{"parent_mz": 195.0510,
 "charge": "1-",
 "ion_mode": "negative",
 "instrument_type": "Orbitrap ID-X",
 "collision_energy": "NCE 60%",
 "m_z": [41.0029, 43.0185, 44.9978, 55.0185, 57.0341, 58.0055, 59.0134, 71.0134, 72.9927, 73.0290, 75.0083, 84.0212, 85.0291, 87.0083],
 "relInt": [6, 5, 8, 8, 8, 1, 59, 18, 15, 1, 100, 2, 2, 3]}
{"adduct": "[M-H]-", "formula": "C6H12O7", "np_class": "Carbohydrates > Saccharides", "smiles": "O=C(O)C(O)C(O)C(O)C(O)CO", "name": "gluconic acid", "reported_from": "Escherichia coli, Arabidopsis thaliana, Vicia faba and others"}
